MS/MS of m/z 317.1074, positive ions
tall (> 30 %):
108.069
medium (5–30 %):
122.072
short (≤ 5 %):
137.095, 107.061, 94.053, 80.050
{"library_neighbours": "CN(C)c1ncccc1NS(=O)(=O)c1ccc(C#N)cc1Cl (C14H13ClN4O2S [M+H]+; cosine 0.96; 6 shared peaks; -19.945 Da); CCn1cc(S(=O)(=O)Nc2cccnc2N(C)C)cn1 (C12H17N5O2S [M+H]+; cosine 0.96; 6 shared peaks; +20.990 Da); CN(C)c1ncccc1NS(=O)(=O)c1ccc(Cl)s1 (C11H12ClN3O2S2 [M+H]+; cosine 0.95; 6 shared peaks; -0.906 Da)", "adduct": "[M+H]+", "candidate_formulas": "C16H22Cl2O2 (+1.4 ppm), C15H16N4O2S (+2.3 ppm), C7H21ClN8S2 (-5.7 ppm); 62 CHNOPSFCl formulas within 10 ppm", "formula": "C15H16N4O2S", "precursor_ion": "C15H17N4O2S+", "fragments": "122.072 C6H8N3+, 108.069 C6H8N2+", "smiles": "CN(C)c1ncccc1NS(=O)(=O)c1ccc(CC#N)cc1", "instrument": "Bruker timsTOF Pro 2", "collision_energy": "40 eV", "ccs": "171.9"}
